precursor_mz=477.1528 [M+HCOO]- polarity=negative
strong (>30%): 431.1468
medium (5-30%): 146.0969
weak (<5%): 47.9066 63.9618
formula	C22H28N2O3S2
name	5-CYCLOBUTANECARBONYL-N-[1-(4-ETHYLPHENYL)ETHYL]-4H,5H,6H,7H-THIENO[3,2-C]PYRIDINE-2-SULFONAMIDE
smiles	CCc1ccc(C(C)NS(=O)(=O)c2cc3c(s2)CCN(C(=O)C2CCC2)C3)cc1
instrument	Orbitrap ID-X
collision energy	NCE 30
